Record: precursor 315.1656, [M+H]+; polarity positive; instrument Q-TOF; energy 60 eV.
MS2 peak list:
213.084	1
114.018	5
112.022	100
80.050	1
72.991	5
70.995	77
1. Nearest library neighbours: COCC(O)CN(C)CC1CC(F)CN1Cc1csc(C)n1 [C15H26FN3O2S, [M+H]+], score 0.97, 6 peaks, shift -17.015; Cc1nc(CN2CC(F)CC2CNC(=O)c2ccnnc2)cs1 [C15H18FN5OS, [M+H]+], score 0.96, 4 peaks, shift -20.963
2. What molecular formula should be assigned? C14H23FN4OS
3. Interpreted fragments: 112.022 C5H6NS+
4. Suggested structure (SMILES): CNC(=O)CN(C)CC1CC(F)CN1Cc1csc(C)n1
